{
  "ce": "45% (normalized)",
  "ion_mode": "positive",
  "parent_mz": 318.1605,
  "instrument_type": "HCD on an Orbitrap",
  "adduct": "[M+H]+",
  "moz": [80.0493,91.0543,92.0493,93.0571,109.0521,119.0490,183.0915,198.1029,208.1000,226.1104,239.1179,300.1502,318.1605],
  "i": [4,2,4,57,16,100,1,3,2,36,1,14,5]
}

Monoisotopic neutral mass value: 317.1528. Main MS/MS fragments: 300.1502 C20H18N3+; 226.1104 C14H14N2O+; 119.0490 C8H7O+; 93.0571 C6H7N+; 92.0493 C6H6N+. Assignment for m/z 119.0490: C8H7O+. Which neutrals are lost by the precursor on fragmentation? H2O (water) to 300.1502. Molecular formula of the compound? C20H19N3O. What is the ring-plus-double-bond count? 13. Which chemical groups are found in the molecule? amide, aniline nitrogen, benzene ring, pyridine. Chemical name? 3-Methyl-N-(4-((pyridin-3-ylmethyl)amino)phenyl)benzamide. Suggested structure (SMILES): Cc1cccc(C(=O)Nc2ccc(NCc3cccnc3)cc2)c1.
